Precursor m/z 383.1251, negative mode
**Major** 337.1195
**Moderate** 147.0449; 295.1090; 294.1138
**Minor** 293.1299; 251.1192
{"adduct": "[M+HCOO]-", "candidate_formulas": "C19H18N2O4 (+0.7 ppm), C16H22ClF3O2 (+2.5 ppm), C11H22N4O6S (+2.6 ppm), C9H19FN8O3S (-4.7 ppm); 34 CHNOPSFCl formulas within 5 ppm", "formula": "C19H18N2O4", "precursor_ion": "C20H19N2O6-", "fragments": "337.1195 C19H17N2O4-; 295.1090 C17H15N2O3-; 294.1138 C18H16NO3-; 147.0449 C9H7O2-", "smiles": "CCC(=O)Nc1ccc(NC(=O)CC2OC(=O)c3ccccc32)cc1", "instrument": "Orbitrap ID-X", "collision_energy": "NCE 20%"}
